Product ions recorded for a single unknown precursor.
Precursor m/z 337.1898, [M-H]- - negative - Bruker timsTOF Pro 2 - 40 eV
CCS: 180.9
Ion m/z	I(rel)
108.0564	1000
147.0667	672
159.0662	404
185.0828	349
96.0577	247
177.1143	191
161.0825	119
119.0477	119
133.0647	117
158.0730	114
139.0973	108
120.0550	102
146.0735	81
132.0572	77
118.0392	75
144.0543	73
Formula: C17H22N8. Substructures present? tertiary amine; aniline nitrogen; nitrile; pyrrolidine. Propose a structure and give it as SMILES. CN1CC(c2nnc(C)[nH]2)C2(C1)CN(c1nnc(C)c(C)c1C#N)C2.
